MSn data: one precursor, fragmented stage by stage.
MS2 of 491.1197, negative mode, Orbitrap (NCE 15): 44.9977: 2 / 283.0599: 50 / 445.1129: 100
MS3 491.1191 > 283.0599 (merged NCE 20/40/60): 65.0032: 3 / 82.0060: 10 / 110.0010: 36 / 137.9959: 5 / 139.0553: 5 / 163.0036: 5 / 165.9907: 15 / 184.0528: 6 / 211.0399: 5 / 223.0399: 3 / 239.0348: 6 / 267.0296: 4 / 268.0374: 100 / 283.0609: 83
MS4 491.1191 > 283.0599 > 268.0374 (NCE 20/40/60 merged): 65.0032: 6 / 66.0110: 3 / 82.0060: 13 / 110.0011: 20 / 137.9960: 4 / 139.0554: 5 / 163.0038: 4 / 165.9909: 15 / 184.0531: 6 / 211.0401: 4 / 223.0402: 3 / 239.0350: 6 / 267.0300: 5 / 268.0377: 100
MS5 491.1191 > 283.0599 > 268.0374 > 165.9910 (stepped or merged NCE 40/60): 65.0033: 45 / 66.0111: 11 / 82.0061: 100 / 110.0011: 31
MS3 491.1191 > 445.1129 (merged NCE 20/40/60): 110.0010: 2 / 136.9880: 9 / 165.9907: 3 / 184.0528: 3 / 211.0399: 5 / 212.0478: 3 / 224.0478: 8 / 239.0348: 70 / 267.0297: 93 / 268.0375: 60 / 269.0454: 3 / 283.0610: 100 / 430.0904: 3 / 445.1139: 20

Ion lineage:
C23H23O12- -(C7H12O7)-> C16H11O5- -(CH3)-> C15H8O5-
C23H23O12- -(CH2O2)-> C22H21O10-
1. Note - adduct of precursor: [M+HCOO]-
2. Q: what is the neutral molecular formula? C22H22O10
3. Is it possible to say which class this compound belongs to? Phenylpropanoids and polyketides > Flavonoids
4. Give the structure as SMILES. COc1c(OC2OC(CO)C(O)C(O)C2O)cc2oc(-c3ccccc3)cc(=O)c2c1O
5. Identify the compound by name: Oroxylin 7-O-glucoside
